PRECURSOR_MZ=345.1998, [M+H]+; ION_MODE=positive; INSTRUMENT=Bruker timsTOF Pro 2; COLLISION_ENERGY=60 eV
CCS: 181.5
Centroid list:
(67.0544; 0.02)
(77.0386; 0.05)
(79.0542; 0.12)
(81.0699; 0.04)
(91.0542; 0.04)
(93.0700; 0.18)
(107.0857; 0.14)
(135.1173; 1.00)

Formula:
C20H28N2OS
Groups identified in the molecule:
amide; piperidine; thiazole
SMILES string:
C1(c2nc(C)cs2)CCN(C(=O)C23CC4CC(CC(C4)C2)C3)CC1
